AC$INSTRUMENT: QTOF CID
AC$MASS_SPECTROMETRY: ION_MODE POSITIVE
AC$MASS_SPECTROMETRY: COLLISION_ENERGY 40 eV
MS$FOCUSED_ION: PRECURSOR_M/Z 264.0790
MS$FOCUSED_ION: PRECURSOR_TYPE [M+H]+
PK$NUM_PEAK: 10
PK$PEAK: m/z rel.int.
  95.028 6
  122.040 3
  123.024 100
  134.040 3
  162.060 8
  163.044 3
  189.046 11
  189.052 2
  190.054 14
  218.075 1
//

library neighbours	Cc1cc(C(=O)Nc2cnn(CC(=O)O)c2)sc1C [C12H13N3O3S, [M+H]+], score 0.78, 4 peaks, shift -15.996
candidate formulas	C12H10FN3O3 (+4.2 ppm), C10H7F2N7 (-5.2 ppm), C12H10F5N (-6.1 ppm), C8H16ClF2NO4 (-7.1 ppm), C9H14FN3O3S (-8.6 ppm); 29 CHNOPSFCl formulas within 10 ppm
formula	C12H10FN3O3
fragments	189.046 C10H6FN2O+, 123.024 C7H4FO+, 122.040 C7H5FN+, 95.028 C6H4F+
smiles	O=C(O)Cn1cc(NC(=O)c2ccccc2F)cn1
